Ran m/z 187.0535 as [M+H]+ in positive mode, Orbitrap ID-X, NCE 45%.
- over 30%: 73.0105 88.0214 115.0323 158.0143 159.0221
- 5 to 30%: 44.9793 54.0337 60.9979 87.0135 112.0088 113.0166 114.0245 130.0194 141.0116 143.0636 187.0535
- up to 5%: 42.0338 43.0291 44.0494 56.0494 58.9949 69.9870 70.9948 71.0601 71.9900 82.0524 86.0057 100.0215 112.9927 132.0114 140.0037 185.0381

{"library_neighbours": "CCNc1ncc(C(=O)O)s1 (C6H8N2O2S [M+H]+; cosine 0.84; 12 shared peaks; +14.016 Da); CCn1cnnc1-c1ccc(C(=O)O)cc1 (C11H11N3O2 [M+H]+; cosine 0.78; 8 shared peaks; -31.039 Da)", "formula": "C7H10N2O2S", "fragments": "159.0221 C5H7N2O2S+; 158.0143 C5H6N2O2S+; 143.0636 C6H11N2S+; 141.0116 C5H5N2OS+; 130.0194 C4H6N2OS+; 115.0323 C4H7N2S+; 114.0245 C4H6N2S+; 112.0088 C4H4N2S+", "neutral_losses": "C2H4 (ethylene) to 159.0221; CO2 (carbon dioxide) to 143.0636", "smiles": "CCNc1nc(C)c(C(=O)O)s1"}
